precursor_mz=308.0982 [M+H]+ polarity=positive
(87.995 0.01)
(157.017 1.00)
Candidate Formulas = C12H21NO4S2 (-0.9 ppm), C13H14FN5OS (+2.0 ppm), C12H16ClF2N3O2 (+3.3 ppm), C11H16F2N3O3P (+3.9 ppm), C15H12F3N3O (-7.6 ppm); 47 CHNOPSFCl formulas within 10 ppm
Formula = C12H16ClF2N3O2
Smiles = Cc1c(Cl)c(C(=O)N2CCC(F)(F)C(CO)C2)nn1C
Instrument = Bruker timsTOF Pro 2
Collision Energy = 40 eV
Ccs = 160.8
